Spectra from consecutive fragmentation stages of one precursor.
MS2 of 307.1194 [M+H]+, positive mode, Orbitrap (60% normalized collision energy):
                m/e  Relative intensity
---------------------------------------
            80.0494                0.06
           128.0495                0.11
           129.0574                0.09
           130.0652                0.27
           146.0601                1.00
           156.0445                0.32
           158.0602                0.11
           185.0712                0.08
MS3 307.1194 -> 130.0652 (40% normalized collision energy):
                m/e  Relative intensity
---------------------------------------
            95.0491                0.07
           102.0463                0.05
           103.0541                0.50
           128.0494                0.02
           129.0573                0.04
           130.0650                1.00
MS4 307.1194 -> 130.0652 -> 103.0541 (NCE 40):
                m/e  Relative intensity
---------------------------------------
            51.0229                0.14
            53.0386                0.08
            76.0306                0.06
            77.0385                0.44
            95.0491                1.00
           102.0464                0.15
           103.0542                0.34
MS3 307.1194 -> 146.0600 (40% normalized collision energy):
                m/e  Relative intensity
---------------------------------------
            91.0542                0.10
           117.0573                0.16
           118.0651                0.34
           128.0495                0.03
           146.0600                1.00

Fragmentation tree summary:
C17H15N4O2+ -(C8H7N3O2)-> C9H8N+ -(CHN)-> C8H7+
Q: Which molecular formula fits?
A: C17H14N4O2
Q: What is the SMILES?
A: c12ccccc1cncc2C(=O)N1CCc2c(nc[nH]c2=O)C1
